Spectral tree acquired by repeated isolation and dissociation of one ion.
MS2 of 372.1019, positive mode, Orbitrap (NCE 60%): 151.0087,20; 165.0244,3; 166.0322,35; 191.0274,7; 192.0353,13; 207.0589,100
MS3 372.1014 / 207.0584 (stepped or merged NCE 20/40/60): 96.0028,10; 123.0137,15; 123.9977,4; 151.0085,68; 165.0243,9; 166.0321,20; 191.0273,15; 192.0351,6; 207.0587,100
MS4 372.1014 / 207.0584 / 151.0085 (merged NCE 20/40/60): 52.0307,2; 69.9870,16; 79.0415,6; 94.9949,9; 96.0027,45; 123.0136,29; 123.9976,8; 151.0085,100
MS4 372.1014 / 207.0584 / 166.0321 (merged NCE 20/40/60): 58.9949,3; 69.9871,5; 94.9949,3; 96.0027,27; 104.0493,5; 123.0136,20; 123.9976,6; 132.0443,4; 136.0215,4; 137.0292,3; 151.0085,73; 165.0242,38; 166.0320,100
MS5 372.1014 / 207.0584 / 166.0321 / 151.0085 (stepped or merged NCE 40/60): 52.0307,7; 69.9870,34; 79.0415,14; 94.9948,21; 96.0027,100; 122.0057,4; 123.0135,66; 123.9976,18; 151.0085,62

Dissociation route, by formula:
C18H18N3O4S+, minus C8H7NO3 gives C10H11N2OS+, minus C3H6N gives C7H5NOS+
C18H18N3O4S+, minus C8H7NO3 gives C10H11N2OS+, minus C2H3N gives C8H8NOS+, minus CH3 gives C7H5NOS+
Q: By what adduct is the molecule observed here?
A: [M+H]+
Q: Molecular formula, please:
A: C18H17N3O4S
Q: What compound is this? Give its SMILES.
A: COc1cccc2sc(N(C)CC(=O)Nc3ccc4c(c3)OCO4)nc12
